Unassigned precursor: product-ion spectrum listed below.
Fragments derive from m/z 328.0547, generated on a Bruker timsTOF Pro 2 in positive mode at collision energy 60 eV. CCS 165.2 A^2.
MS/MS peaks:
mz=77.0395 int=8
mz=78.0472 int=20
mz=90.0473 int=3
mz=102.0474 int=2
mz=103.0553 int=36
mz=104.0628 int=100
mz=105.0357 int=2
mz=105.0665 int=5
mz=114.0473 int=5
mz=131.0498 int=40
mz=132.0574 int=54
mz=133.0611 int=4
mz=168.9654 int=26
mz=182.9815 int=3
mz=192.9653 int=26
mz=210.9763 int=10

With [M+H]+ as the ion type, we get M = 328.0547 - 1.0073 = 327.0474.
Allowing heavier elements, C14H18BrNO3 fits at +1.3 ppm (RDBE 6).
How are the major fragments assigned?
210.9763 C9H8BrO+, loss of C5H11NO2
192.9653 C9H6Br+, loss of C5H13NO3
168.9654 C7H6Br+, loss of C7H13NO3
132.0574 C9H8O+, loss of C5H11BrNO2
131.0498 C9H7O+, loss of C5H12BrNO2
114.0473 C9H6+, loss of C5H13BrNO3
104.0628 C8H8+, loss of C6H11BrNO3
103.0553 C8H7+, loss of C6H12BrNO3
77.0395 C6H5+, loss of C8H14BrNO3; phenyl
Substructures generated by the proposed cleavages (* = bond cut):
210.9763 *C(=O)c1cc(Br)ccc1CC
168.9654 *Cc1ccc(Br)cc1*
132.0574 *C(=O)c1cc(*)ccc1CC
131.0498 *C(=O)c1cc(*)ccc1CC
Result: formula C14H18BrNO3, SMILES CCc1ccc(Br)cc1C(=O)N1CC(O)CC(O)C1
